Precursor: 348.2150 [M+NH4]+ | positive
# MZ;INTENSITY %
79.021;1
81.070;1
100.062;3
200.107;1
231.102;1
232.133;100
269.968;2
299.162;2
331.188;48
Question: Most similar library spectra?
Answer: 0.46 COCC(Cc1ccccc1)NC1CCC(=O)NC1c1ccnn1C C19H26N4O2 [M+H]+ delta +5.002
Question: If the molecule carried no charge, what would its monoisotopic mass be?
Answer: 330.1804
Question: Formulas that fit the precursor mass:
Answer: C10H28Cl2N8 (-0.7 ppm), C8H24ClFN10O (+1.4 ppm), C16H22N6O2 (+2.3 ppm), C10H24F2N6O4 (-4.6 ppm); 15 CHNOPSFCl formulas within 5 ppm
Question: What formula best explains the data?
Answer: C16H22N6O2
Question: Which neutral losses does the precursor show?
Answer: H3N (ammonia from the adduct) to 331.188
Question: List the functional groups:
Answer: methoxy; carbamate; benzene ring
Question: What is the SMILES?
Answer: COC(=O)N1CCCC(Nc2nnn(C)n2)c2cc(C)cc(C)c21
Question: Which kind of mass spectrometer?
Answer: Orbitrap ID-X
Question: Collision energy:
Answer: NCE 15
